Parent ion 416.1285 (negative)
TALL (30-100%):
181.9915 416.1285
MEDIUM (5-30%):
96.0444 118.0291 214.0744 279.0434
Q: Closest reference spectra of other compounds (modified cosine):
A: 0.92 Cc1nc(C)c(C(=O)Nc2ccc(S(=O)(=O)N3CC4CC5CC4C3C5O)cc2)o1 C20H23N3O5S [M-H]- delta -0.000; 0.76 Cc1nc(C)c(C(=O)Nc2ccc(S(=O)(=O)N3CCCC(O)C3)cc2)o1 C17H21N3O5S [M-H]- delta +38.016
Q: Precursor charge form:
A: [M-H]-
Q: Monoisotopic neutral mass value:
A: 417.1358
Q: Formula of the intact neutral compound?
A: C20H23N3O5S
Q: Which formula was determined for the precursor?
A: C20H22N3O5S-
Q: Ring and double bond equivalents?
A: 11
Q: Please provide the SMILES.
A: c1ccc(S(=O)(=O)N2CC3CC4CC3C2C4O)cc1NC(=O)c1oc(C)nc1C
Q: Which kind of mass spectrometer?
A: Bruker timsTOF Pro 2
Q: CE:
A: 40 eV
Q: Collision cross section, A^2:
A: 210.4
